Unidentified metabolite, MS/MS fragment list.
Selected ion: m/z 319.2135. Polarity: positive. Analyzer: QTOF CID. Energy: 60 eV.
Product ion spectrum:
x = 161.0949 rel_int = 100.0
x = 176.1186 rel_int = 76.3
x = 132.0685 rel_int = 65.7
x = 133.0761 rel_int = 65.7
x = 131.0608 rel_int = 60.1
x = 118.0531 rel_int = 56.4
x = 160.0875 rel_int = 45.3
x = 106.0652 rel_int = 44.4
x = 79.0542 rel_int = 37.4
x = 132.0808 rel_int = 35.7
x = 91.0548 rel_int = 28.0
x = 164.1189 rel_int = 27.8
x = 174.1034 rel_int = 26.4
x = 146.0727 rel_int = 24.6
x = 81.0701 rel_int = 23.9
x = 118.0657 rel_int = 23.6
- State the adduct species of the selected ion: [M+H]+
- Exact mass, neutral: 318.2056
- Give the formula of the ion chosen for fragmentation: C17H27N4O2+
- Write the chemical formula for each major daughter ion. 176.1186 C10H14N3+, 161.0949 C11H13O+, 133.0761 C8H9N2+, 132.0685 C8H8N2+, 131.0608 C8H7N2+
- Determine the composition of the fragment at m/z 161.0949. C11H13O+
- Which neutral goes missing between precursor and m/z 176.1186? C7H13NO2
- Which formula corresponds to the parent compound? C17H26N4O2
- RDBE: 7
- List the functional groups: amide; alcohol; aniline nitrogen; pyrrolidine
- Identify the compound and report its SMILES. CN(C)c1ccc(C2CCCN2C(=O)C2CCC(O)CC2)nn1
